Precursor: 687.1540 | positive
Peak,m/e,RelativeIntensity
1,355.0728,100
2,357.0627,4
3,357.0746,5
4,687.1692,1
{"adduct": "[2M+Na]+", "neutral_mass": "332.0831", "formula": "C16H16N2O4S", "instrument": "Bruker timsTOF Pro 2", "collision_energy": "20 eV", "ccs": "242.8"}
